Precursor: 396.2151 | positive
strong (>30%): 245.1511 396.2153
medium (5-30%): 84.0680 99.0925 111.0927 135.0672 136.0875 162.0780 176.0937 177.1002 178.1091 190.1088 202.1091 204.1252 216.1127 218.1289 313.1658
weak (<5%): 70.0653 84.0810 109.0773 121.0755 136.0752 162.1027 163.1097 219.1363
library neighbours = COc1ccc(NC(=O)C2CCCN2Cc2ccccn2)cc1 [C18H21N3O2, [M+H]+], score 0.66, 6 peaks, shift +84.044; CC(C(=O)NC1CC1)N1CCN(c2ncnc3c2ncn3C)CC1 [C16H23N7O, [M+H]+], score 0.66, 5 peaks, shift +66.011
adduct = [M+H]+
formula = C20H25N7O2
fragments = 245.1511 C12H17N6+; 202.1091 C10H12N5+; 135.0672 C6H7N4+
groups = amide; methoxy; tertiary amine; benzene ring; piperazine
smiles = COc1ccccc1NC(=O)C(C)N1CCN(c2ccc3nnc(C)n3n2)CC1
instrument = Bruker timsTOF Pro 2
collision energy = 40 eV
ccs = 190.1
